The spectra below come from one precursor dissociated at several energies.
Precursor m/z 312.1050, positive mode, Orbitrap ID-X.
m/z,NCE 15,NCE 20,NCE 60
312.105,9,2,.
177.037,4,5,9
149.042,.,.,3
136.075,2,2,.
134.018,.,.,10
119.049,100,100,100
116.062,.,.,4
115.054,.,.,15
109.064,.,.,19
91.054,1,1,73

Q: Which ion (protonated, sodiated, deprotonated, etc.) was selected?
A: [M+H]+
Q: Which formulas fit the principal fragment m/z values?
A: 134.018 C8H6S+, 119.049 C8H7O+, 91.054 C7H7+
Q: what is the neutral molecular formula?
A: C18H17NO2S
Q: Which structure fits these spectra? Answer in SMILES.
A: Cc1ccccc1C(=O)NCCc1ccc(-c2ccoc2)s1
